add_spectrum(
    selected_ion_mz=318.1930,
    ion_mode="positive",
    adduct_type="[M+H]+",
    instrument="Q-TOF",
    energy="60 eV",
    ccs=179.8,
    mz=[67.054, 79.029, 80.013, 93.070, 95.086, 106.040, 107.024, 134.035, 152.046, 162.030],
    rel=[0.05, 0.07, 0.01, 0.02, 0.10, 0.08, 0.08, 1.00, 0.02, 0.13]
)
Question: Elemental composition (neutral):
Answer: C16H23N5O2
Question: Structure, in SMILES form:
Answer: [nH]1c(=O)[nH]c2ccc(C(=O)NCC3(N(C)C)CCCCC3)nc12
Question: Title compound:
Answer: N-{[1-(dimethylamino)cyclohexyl]methyl}-2-oxo-1H,2H,3H-imidazo[4,5-b]pyridine-5-carboxamide
